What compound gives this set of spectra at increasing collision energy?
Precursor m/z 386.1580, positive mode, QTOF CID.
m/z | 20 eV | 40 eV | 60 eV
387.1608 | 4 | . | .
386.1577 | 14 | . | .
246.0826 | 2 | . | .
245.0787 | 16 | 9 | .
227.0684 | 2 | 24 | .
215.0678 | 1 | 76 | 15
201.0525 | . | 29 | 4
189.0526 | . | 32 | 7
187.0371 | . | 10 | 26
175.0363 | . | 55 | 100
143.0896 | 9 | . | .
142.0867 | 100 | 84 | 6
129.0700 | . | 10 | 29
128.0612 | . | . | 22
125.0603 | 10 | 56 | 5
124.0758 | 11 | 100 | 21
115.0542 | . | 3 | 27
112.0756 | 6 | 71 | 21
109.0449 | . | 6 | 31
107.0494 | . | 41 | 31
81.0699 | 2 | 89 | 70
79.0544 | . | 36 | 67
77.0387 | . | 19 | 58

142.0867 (C7H12NO2+) dominates at low energy and 175.0363 (C8H6F3O+) at high energy.
- Adduct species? [M+H]+
- Label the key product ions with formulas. 245.0787 C12H12F3O2+; 227.0684 C12H10F3O+; 215.0678 C11H10F3O+; 201.0525 C10H8F3O+; 189.0526 C9H8F3O+; 187.0371 C9H6F3O+; 175.0363 C8H6F3O+; 142.0867 C7H12NO2+
- MolecularFormula: C19H22F3NO4
- What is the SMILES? O(c1cccc(C2(NC(=O)C3CC34CCOC4)CCOCC2)c1)C(F)(F)F
